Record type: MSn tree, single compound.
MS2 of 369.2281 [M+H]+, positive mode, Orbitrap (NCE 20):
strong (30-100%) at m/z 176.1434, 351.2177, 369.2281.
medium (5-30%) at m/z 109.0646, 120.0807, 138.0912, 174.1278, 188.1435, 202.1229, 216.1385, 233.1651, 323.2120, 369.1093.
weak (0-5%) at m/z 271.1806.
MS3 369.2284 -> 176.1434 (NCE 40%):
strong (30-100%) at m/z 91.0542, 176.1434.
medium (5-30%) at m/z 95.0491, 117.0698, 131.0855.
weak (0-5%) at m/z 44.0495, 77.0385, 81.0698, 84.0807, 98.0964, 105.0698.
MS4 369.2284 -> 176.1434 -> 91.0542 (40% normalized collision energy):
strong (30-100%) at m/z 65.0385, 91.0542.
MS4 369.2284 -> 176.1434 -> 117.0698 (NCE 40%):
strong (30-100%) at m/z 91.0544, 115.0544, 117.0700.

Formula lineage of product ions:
C21H29N4O2+ -(C9H11N3O2)-> C12H18N+ -(C5H11N)-> C7H7+
C21H29N4O2+ -(C9H11N3O2)-> C12H18N+ -(C3H9N)-> C9H9+
formula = C21H28N4O2
smiles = O=C(Cn1cc(CC2(O)CCC2)nn1)N1CCC(Cc2ccccc2)CC1
